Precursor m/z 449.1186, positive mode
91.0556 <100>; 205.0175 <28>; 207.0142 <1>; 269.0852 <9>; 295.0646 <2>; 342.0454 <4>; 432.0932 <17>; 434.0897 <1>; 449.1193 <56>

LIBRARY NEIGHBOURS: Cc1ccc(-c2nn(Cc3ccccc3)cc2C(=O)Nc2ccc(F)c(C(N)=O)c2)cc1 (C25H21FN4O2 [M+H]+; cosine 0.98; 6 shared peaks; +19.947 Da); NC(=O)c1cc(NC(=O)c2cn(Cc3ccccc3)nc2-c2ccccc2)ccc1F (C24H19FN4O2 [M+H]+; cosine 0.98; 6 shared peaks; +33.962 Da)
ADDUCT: [M+H]+
FORMULA: C24H18ClFN4O2
RDBE: 17
SMILES: NC(=O)c1cc(NC(=O)c2cn(Cc3ccccc3)nc2-c2ccc(Cl)cc2)ccc1F
INSTRUMENT: Bruker timsTOF Pro 2
COLLISION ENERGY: stepped 20/40/60 eV
CCS: 199.1
